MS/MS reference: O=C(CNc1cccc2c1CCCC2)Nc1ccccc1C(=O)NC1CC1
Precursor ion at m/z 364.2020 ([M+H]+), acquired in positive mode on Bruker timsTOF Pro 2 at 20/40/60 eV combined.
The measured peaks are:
- medium (5-30%): 144.0812 [C10H10N+] 147.1046 [C10H13N+] 148.0398 [C8H6NO2+] 177.1030 [C10H13N2O+]
- tall (>30%): 120.0448 [C7H6NO+] 145.0890 [C10H11N+] 160.1127 [C11H14N+] 307.1447 [C19H19N2O2+]
Ion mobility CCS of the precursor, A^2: 193.2
